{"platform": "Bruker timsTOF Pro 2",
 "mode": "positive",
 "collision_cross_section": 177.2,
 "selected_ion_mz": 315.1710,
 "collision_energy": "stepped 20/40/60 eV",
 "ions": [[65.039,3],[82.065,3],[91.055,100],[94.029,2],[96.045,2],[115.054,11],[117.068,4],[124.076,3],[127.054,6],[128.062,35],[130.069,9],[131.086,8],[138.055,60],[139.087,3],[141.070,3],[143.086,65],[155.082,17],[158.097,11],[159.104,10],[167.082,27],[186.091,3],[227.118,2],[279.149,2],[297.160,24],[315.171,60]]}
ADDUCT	[M+H]+
NEUTRAL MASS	314.1630
FORMULA	C18H22N2O3
SMILES	CC(C)c1cc(C(=O)N2CCC(CO)(c3ccccc3)C2)no1
